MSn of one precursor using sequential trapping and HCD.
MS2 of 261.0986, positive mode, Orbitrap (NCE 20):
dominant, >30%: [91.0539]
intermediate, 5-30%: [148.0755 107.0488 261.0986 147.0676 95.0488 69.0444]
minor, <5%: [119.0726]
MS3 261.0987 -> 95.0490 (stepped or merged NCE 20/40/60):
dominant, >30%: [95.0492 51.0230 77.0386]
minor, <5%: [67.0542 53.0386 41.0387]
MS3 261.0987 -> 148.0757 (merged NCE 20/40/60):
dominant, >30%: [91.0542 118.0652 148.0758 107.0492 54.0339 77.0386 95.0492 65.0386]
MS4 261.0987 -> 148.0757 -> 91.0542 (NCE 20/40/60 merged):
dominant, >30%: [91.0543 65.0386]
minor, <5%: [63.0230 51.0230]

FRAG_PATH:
C12H13N4O3+ -(C3H3N3O2)-> C9H10NO+ -(C2H3NO)-> C7H7+
{"adduct": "[M+H]+", "formula": "C12H12N4O3", "class": "Allyl-type 1,3-dipolar organic compounds / Organic nitro compounds", "name": "Benznidazole", "smiles": "O=C(Cn1ccnc1[N+](=O)[O-])NCc1ccccc1"}
